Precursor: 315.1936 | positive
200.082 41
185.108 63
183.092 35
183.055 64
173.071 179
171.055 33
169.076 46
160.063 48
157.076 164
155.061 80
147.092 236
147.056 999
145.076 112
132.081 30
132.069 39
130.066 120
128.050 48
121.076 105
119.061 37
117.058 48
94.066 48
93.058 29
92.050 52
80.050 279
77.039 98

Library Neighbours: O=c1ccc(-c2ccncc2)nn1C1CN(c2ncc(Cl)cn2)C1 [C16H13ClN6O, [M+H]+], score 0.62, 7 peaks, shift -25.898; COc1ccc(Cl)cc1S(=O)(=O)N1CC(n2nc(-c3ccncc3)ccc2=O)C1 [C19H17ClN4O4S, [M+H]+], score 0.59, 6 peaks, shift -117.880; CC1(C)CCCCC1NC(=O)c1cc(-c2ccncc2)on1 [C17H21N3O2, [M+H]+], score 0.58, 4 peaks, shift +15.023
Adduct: [M+H]+
Neutral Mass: 314.1855
Formula: C16H22N6O
Smiles: CC(C)n1cc(CNc2ccc3c(c2)N(C(N)=O)CCC3)nn1
Instrument: Bruker timsTOF Pro 2
Collision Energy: 60 eV
Ccs: 174.3
